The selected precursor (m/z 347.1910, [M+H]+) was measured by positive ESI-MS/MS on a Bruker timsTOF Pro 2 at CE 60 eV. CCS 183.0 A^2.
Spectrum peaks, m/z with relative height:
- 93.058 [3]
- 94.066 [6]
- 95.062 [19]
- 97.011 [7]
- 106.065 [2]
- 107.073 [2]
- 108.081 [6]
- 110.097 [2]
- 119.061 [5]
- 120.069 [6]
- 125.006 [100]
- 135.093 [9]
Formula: C18H26N4OS
Smiles: Cc1ccc(C(=O)N(C)CC2CCCN(C)C2c2cnn(C)c2)s1
Name: N,5-dimethyl-N-{[(2R,3S)-1-methyl-2-(1-methyl-1H-pyrazol-4-yl)piperidin-3-yl]methyl}thiophene-2-carboxamide
